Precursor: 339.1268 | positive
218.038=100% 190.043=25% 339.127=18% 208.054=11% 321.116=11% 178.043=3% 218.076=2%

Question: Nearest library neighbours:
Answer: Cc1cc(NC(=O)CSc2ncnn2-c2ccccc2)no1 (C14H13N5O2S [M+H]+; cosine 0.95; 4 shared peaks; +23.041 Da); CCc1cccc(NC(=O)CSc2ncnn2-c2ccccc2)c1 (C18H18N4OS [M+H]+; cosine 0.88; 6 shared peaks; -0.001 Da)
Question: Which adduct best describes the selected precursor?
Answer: [M+H]+
Question: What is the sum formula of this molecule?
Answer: C18H18N4OS
Question: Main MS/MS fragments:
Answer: 321.116 C18H17N4S+; 218.038 C10H8N3OS+; 190.043 C9H8N3S+; 178.043 C8H8N3S+
Question: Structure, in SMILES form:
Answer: c1ccccc1-n1cnc(SCC(=O)Nc2ccc(C)cc2C)n1
Question: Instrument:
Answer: Orbitrap ID-X
Question: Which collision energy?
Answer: NCE 20
